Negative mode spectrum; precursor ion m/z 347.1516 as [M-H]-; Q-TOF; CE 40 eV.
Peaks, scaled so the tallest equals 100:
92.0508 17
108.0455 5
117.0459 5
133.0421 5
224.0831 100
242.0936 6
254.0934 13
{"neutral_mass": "348.1586", "formula": "C20H20N4O2", "groups": "amide, aniline nitrogen, benzene ring, pyridine", "smiles": "Cc1ccc(C(=O)Nc2ccccc2NCCc2ccccn2)c(=O)[nH]1"}
